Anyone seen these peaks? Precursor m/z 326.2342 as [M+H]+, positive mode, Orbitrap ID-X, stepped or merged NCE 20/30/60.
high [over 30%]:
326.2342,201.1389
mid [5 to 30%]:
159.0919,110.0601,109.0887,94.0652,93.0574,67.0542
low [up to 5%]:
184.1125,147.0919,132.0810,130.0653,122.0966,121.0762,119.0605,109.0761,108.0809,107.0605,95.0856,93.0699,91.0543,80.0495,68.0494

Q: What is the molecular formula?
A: C19H27N5
Q: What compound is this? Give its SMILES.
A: CC(C)(C)c1cn(C2CC3CCC(C2)N3Cc2ccccn2)nn1
